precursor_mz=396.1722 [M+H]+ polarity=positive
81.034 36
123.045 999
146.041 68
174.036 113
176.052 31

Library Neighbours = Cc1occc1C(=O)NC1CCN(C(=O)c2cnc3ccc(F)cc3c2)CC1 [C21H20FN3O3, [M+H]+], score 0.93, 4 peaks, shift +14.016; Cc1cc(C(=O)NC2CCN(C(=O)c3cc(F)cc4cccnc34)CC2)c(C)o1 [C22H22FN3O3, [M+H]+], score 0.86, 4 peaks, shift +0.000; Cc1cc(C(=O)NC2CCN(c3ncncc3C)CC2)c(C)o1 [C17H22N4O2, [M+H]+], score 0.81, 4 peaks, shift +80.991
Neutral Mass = 395.1645
Candidate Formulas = C22H22FN3O3 (+1.0 ppm), C11H26N9O3PS (+8.2 ppm), C10H19F6N9O (+8.2 ppm); 103 CHNOPSFCl formulas within 10 ppm
Formula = C22H22FN3O3
Fragments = 176.052 C10H7FNO+, 174.036 C10H5FNO+, 146.041 C9H5FN+
Smiles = Cc1cc(C(=O)NC2CCN(C(=O)c3cnc4ccc(F)cc4c3)CC2)c(C)o1
Name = N-[1-(6-fluoroquinoline-3-carbonyl)piperidin-4-yl]-2,5-dimethylfuran-3-carboxamide
Instrument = Bruker timsTOF Pro 2
Collision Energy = 40 eV
Ccs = 201.3
